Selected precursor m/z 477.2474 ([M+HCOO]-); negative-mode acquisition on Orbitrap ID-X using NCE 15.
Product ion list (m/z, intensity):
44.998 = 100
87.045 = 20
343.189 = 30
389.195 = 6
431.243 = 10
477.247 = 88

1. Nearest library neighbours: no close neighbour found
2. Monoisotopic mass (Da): 432.2512
3. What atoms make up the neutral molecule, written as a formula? C25H36O6
